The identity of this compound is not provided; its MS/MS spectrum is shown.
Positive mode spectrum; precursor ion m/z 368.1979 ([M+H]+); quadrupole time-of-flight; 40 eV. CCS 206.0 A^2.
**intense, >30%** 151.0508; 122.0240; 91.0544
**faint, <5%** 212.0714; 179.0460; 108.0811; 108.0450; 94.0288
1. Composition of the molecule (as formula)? C21H25N3O3
2. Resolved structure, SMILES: O=C(CNC(=O)c1ccnc(OC2CCCCC2)c1)NCc1ccccc1
3. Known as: N-benzyl-2-{[2-(cyclohexyloxy)pyridin-4-yl]formamido}acetamide
